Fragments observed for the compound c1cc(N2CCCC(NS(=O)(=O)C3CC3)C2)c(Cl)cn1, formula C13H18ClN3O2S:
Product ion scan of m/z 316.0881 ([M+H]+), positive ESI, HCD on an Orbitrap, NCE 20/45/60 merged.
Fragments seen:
    m/z (Th)    INTENSITY          Ion
     316.088         1.00 C13H19ClN3O2S+
     141.021         0.15    C6H6ClN2+
     127.018         0.14
     154.029         0.10
     142.029         0.09
     195.068         0.07  C10H12ClN2+
     155.037         0.06    C7H8ClN2+
     129.021         0.04    C5H6ClN2+
     147.092         0.03     C9H11N2+
     128.014         0.03
     113.003         0.03
     167.037         0.03    C8H8ClN2+
